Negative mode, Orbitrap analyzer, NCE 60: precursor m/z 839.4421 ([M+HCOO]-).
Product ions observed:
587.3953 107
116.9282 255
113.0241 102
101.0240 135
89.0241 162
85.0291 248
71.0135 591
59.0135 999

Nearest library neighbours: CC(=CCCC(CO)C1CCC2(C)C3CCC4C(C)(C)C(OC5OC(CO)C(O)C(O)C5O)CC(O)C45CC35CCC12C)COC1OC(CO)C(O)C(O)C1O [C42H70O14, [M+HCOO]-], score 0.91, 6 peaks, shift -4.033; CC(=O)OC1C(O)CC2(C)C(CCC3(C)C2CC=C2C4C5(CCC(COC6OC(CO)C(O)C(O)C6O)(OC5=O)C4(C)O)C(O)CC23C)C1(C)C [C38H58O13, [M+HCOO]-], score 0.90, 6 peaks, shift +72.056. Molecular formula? C42H66O14. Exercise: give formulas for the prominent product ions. 587.3953 C35H55O7-, 113.0241 C5H5O3-, 101.0240 C4H5O3-, 89.0241 C3H5O3-, 85.0291 C4H5O2-, 71.0135 C3H3O2-, 59.0135 C2H3O2-. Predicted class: Prenol lipids / Terpene glycosides. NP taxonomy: Terpenoids > Triterpenoids. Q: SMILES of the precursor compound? C12(C(=O)OC3OC(CO)C(O)C(O)C3O)CCC(C)C(C)C1C1=CCC3C4(C)CCC(OC5OC(C)C(O)C(O)C5O)C(C)(C)C4CCC3(C)C1(C(=O)O)CC2. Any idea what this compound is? Quinovic acid 3-O-(6-deoxy-beta-D-glucopyranoside) 28-O-beta-D-glucopyranosyl ester. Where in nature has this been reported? Uncaria tomentosa, Tetraena coccinea and others.
